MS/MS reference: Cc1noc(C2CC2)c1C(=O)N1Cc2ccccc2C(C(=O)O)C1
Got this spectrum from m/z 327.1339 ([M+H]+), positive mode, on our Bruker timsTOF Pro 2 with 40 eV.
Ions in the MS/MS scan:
m/z & intensidad & asignación \\
69.034 & 44 &  \\
82.029 & 53 & C4H4NO+ \\
94.065 & 12 & C6H8N+ \\
122.060 & 33 & C7H8NO+ \\
130.065 & 13 & C9H8N+ \\
131.073 & 2 & C9H9N+ \\
132.080 & 15 & C9H10N+ \\
150.056 & 100 & C8H8NO2+ \\
172.111 & 2 &  \\
Ion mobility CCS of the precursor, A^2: 173.9
